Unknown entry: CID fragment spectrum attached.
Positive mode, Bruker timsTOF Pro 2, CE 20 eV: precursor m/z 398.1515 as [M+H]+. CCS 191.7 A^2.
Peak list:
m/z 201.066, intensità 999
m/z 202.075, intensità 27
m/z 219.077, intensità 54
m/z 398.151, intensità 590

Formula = C21H20FN3O4
Groups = ester, amide, benzene ring, aryl fluoride
Smiles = CCn1nc(C(=O)OCC(=O)NCCc2ccc(F)cc2)c2ccccc2c1=O
